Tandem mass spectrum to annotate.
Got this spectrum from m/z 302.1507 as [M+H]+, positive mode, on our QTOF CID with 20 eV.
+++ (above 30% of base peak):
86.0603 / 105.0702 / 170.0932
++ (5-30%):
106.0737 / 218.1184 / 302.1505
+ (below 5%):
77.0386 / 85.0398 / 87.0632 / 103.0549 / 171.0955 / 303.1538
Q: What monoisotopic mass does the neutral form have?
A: 301.1426
Q: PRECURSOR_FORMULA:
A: C16H20N3O3+
Q: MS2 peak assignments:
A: 170.0932 C7H12N3O2+; 105.0702 C8H9+; 86.0603 C4H8NO+
Q: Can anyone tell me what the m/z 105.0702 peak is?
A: C8H9+
Q: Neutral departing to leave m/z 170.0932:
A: C9H8O
Q: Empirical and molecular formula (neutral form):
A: C16H19N3O3
Q: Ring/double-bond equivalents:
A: 9
Q: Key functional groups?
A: amide, benzene ring, morpholine
Q: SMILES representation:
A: n1oc(C2COCCN2C(=O)Cc2cccc(C)c2)nc1C
